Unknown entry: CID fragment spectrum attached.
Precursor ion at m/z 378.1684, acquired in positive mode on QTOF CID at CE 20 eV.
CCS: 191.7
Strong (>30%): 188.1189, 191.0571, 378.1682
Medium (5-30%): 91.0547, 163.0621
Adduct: [M+H]+
Fragments: 191.0571 C8H7N4O2+; 188.1189 C11H14N3+; 91.0547 C7H7+
Diagnostic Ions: 91.0547 = benzyl/tropylium
Formula: C19H19N7O2
Smiles: Cc1cc(NC(=O)Cn2cnc3c(cnn3C)c2=O)n(Cc2ccccc2)n1
